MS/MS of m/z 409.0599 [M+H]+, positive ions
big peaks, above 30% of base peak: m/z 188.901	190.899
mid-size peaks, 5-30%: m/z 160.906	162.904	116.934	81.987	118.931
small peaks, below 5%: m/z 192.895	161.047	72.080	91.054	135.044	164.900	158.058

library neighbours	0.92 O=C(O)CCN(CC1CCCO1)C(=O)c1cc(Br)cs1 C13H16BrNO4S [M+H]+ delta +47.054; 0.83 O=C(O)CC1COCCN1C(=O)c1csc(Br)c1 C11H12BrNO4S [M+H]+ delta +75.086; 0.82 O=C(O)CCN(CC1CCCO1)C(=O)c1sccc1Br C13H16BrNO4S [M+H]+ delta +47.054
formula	C18H21BrN2O2S
precursor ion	C18H22BrN2O2S+
fragments	188.901 C5H2BrOS+; 160.906 C4H2BrS+; 81.987 C4H2S+
groups	amide; methoxy; tertiary amine; benzene ring; pyrrolidine; thiophene; aryl bromide
smiles	c1(C(=O)NCC(c2ccccc2OC)N2CCCC2)ccc(Br)s1
instrument	Bruker timsTOF Pro 2
collision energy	60 eV
ccs	186.6
